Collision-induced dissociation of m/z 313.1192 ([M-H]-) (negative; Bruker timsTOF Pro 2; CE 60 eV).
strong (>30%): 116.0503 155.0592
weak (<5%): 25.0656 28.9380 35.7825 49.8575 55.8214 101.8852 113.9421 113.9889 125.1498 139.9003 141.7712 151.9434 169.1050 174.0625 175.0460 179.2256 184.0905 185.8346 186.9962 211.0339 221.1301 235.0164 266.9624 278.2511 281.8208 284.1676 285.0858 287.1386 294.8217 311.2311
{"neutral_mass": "314.1267", "candidate_formulas": "C17H18N2O4 (-0.6 ppm), C11H24Cl2N4O2 (-3.7 ppm), C20H17F3 (-5.6 ppm), C13H22N4OS2 (+9.5 ppm); 50 CHNOPSFCl formulas within 10 ppm", "formula": "C17H18N2O4", "fragments": "155.0592 C7H9NO3-, 116.0503 C8H6N-", "smiles": "O=C(O)C1CCCN(C(=O)c2cc(-c3ccc(C)cc3)no2)C1"}
